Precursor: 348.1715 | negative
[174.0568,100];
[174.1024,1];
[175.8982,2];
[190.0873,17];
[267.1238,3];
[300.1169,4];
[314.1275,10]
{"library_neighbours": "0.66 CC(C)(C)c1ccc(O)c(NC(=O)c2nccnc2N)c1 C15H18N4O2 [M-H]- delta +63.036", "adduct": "[M-H]-", "candidate_formulas": "C11H21F2N9O2 (+0.4 ppm), C21H23N3O2 (-0.7 ppm), C14H28F4NO2P (-1.7 ppm), C13H27F4N3OS (-6.6 ppm); 37 CHNOPSFCl formulas within 10 ppm", "formula": "C21H23N3O2", "smiles": "CC(C)(C)c1ccc(O)c(NC(=O)c2cccc(Cn3ccnc3)c2)c1", "instrument": "Bruker timsTOF Pro 2", "collision_energy": "60 eV", "ccs": "214.8"}
